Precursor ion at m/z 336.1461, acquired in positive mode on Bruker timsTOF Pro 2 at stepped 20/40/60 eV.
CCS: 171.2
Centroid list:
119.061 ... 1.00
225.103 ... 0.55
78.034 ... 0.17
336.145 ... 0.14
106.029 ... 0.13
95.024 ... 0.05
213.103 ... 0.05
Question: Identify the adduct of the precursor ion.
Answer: [M+H]+
Question: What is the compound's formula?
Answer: C18H17N5O2
Question: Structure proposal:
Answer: CN(C(=O)c1ccncc1)c1ccc(CNC(=O)c2cc[nH]n2)cc1
